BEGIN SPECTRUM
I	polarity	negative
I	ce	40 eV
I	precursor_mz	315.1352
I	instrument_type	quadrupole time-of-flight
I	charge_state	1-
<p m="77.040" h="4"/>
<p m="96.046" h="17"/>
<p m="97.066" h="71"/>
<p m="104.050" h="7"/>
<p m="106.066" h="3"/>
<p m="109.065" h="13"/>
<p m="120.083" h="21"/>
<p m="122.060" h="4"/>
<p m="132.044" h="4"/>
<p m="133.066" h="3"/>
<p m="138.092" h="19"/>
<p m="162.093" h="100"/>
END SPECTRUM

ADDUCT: [M-H]-
NEUTRAL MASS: 316.1423
PRECURSOR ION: C17H19N2O4-
FRAGMENTS: 162.093 C10H12NO-; 138.092 C8H12NO-; 120.083 C8H10N-; 109.065 C7H9O-; 96.046 C5H6NO-
FORMULA: C17H20N2O4
RDBE: 9
GROUPS: carboxylic acid; amide; benzene ring
SMILES: Cc1noc(C)c1CC(C)C(=O)NCc1cccc(C(=O)O)c1
